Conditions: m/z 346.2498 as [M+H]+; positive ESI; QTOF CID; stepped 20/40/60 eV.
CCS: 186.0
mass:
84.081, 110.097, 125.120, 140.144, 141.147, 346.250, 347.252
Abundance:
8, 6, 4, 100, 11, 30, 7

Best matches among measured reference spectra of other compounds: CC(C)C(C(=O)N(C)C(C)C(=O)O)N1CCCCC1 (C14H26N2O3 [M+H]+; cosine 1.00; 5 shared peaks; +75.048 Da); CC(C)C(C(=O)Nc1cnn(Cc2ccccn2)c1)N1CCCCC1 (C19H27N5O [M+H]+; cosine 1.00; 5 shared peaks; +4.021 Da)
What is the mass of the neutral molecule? 345.2416
Top-ranked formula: C20H31N3O2
Ion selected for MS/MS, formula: C20H32N3O2+
Assign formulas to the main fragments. 140.144 C9H18N+, 125.120 C8H15N+, 110.097 C7H12N+, 84.081 C5H10N+
Mass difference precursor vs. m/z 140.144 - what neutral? C11H14N2O2
Please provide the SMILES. CC(C)C(C(=O)NCc1cccc(C(=O)N(C)C)c1)N1CCCCC1
